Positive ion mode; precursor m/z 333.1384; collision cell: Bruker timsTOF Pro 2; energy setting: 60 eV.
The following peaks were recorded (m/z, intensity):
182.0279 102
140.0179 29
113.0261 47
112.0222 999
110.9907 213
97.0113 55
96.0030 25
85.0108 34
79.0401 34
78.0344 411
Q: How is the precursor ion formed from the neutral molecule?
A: [M+H]+
Q: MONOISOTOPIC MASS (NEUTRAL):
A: 332.1307
Q: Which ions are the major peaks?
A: 112.0222 C5H6NS+; 110.9907 C5H3OS+; 78.0344 C5H4N+
Q: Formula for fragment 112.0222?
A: C5H6NS+
Q: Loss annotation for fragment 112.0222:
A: C11H15N3O2
Q: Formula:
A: C16H20N4O2S
Q: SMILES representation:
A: CC(=O)NCc1ccc(C(=O)N2CCCC(n3cccn3)C2)s1
